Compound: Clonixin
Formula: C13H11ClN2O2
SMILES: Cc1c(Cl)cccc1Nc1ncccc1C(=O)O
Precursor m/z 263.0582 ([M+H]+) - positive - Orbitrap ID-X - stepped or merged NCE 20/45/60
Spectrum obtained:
89.0384 0.06 = C7H5+ / 98.9994 0.03 / 125.0150 0.13 = C7H6Cl+ / 180.0682 0.02 = C12H8N2+ / 181.0758 0.24 = C12H9N2+
182.0836 0.07 = C12H10N2+ / 202.0289 0.04 = C11H7ClN2+ / 209.0708 0.20 = C13H9N2O+ / 210.0786 0.69 = C13H10N2O+ / 230.0240 0.12 = C12H7ClN2O+
245.0472 0.49 = C13H10ClN2O+ / 263.0576 1.00 = C13H12ClN2O2+
